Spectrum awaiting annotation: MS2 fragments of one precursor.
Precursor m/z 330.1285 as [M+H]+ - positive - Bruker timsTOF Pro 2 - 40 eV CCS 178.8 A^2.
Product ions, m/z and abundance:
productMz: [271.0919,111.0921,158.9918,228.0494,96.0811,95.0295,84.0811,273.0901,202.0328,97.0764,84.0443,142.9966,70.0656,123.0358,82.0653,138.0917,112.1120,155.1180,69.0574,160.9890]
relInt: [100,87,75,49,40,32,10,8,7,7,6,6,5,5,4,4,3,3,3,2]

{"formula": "C14H20FN3O3S", "smiles": "NC(=O)CCN1CCC(NS(=O)(=O)c2ccc(F)cc2)CC1"}
